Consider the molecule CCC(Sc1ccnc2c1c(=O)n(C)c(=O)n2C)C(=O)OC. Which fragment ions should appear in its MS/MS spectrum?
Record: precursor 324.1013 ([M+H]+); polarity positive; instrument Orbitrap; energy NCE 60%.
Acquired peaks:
TALL (above 30% of base peak) at m/z 167.027 / 222.033 [C9H8N3O2S+] / 223.041.
MEDIUM (5-30%) at m/z 111.014 / 139.032 / 140.016 / 165.012 / 224.049 [C9H10N3O2S+].
SHORT (below 5%) at m/z 105.045 / 138.024 / 143.004 / 166.019 / 166.043 [C7H8N3S+] / 195.022.
